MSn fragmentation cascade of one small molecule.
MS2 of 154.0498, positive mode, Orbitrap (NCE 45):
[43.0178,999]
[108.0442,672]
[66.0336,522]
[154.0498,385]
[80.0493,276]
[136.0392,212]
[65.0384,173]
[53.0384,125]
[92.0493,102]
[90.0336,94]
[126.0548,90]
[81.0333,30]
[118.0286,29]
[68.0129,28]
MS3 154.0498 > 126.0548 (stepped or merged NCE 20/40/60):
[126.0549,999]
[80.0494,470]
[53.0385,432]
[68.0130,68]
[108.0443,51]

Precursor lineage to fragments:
C7H8NO3+ -(CO)-> C6H8NO2+
Adduct: [M+H]+
Formula: C7H7NO3
Class: Organoheterocyclic compounds > Pyridines and derivatives
Smiles: Cc1cc(C(=O)O)cc(=O)[nH]1
